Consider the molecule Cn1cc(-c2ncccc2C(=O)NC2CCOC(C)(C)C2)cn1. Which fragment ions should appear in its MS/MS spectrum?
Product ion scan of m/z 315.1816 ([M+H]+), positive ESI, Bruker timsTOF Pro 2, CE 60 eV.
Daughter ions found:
strong (>30%): 104.0495 [C7H6N+] 117.0451 [C7H5N2+] 131.0606 [C8H7N2+] 143.0482 158.0714 [C9H8N3+] 159.0555 [C9H7N2O+] 186.0661 [C10H8N3O+]
medium (5-30%): 90.0337 [C6H4N+]
CCS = 181.6
